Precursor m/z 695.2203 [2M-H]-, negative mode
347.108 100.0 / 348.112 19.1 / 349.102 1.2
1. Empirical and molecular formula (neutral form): C17H20N2O4S
2. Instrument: Bruker timsTOF Pro 2
3. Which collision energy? 40 eV
4. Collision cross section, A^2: 261.3
